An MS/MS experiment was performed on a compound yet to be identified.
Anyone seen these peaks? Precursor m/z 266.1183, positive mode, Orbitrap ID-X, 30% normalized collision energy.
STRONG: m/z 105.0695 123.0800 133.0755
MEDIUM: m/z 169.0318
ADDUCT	[M+H-H2O]+
NEUTRAL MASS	283.1220
PRECURSOR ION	C14H17FNO3+
FRAGMENTS	123.0800 C8H11O+; 105.0695 C8H9+
FORMULA	C14H18FNO4
RDBE	6
GROUPS	carboxylic acid; carbamate; benzene ring; aryl fluoride
SMILES	CC(C)(C)OC(=O)NC(CC(=O)O)c1ccc(F)cc1
